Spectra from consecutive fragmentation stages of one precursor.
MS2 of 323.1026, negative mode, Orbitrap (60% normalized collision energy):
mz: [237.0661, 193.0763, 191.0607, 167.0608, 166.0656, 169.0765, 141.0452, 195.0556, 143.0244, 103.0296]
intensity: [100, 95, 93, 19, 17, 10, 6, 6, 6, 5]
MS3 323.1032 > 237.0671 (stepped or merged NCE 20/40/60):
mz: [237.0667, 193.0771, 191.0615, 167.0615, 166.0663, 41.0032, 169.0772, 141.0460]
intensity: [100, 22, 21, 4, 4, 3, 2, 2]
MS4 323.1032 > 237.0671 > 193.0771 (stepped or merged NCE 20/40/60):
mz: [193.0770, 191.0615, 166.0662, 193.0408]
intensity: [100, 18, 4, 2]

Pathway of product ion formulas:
C18H15N2O4- -(C4H6O2)-> C14H9N2O2- -(CO2)-> C13H9N2-
ADDUCT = [M-H]-
FORMULA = C18H16N2O4
SMILES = CC(C)(Oc1cc2c(cc1-c1cncc(C#N)c1)CCO2)C(=O)O
